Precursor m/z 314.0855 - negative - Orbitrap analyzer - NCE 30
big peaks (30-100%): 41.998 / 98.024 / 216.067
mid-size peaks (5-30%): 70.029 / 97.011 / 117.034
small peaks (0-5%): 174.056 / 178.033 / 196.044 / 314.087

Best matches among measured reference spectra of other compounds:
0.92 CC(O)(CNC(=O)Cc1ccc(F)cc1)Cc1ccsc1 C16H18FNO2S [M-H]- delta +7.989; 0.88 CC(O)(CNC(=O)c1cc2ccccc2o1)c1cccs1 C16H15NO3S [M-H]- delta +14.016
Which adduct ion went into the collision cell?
[M-H]-
Formula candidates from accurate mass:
C15H19F2NS2 (+0.2 ppm), C17H17NO3S (-0.4 ppm), C11H18N5O2PS (+2.8 ppm); 25 CHNOPSFCl formulas within 5 ppm
Suggest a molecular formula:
C17H17NO3S
Annotate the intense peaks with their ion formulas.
216.067 C12H10NO3-; 196.044 C9H10NO2S-; 174.056 C10H8NO2-; 117.034 C8H5O-; 98.024 C4H4NO2-; 97.011 C5H5S-; 70.029 C3H4NO-; 41.998 CNO-
Which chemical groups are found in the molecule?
amide; alcohol; benzene ring; furan; thiophene
Write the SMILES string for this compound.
CC(O)(CNC(=O)c1cc2ccccc2o1)Cc1ccsc1
Assigned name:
N-[2-hydroxy-2-methyl-3-(thiophen-3-yl)propyl]-1-benzofuran-2-carboxamide
